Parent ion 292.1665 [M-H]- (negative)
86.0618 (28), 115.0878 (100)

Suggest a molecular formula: C15H23N3O3
Which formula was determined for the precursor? C15H22N3O3-
Moieties: amide; methoxy; urea; benzene ring
Identify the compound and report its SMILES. COCc1ccc(CNC(=O)NCC(C)(C)C(N)=O)cc1
Common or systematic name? 3-[({[4-(methoxymethyl)phenyl]methyl}carbamoyl)amino]-2,2-dimethylpropanamide
Instrument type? Bruker timsTOF Pro 2
CE: 20 eV
CCS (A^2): 179.1
